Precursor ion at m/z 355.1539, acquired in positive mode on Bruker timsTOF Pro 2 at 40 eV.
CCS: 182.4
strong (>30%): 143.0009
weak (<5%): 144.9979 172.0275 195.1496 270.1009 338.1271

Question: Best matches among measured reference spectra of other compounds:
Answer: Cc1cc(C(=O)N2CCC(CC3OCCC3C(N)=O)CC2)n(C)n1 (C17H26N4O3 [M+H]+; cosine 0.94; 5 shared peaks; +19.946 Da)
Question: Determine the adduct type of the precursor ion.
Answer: [M+H]+
Question: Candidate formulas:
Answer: C16H23ClN4O3 (+2.1 ppm), C14H28ClN2O4P (-2.5 ppm), C22H18N4O (-4.1 ppm), C10H21F2N8O2P (-7.6 ppm); 74 CHNOPSFCl formulas within 10 ppm
Question: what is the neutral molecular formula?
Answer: C16H23ClN4O3
Question: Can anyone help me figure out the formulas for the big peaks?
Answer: 270.1009 C12H17ClN3O2+; 143.0009 C5H4ClN2O+
Question: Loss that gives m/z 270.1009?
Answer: C4H7NO
Question: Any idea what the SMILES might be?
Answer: Cn1cc(Cl)c(C(=O)N2CCC(CC3OCCC3C(N)=O)CC2)n1
